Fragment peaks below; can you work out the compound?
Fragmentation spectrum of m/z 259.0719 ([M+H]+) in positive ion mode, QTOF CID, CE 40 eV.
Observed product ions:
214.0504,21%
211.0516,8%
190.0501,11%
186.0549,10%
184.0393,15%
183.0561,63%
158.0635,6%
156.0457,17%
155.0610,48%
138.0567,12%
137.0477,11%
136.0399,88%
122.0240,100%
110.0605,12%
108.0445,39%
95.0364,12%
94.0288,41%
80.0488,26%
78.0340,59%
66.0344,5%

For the [M+H]+ case the neutral comes to 259.0719 - 1.0073 = 258.0646 Da.
30 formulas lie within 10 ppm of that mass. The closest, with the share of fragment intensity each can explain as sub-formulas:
C13H10N2O4 +2.2 ppm, 99%
C8H11ClN6O2 +5.5 ppm, 91%
C7H11N6O3P +6.2 ppm, 99%
C11H7FN6O -7.4 ppm, 92%
Fragment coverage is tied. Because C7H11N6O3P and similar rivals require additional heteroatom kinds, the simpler C13H10N2O4 is chosen (+2.2 ppm; RDBE 10).
Breaking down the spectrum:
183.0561 C11H7N2O+, loss of C2H4O3
136.0399 C7H6NO2+, loss of C6H5NO2
122.0240 C6H4NO2+, loss of C7H7NO2
94.0288 C5H4NO+, loss of C8H7NO3
78.0340 C5H4N+, loss of C8H7NO4
Here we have N-(1,3-dioxaindan-5-yl)-6-oxo-1,6-dihydropyridine-3-carboxamide, C13H10N2O4, whose SMILES is c1[nH]c(=O)ccc1C(=O)Nc1ccc2c(c1)OCO2.
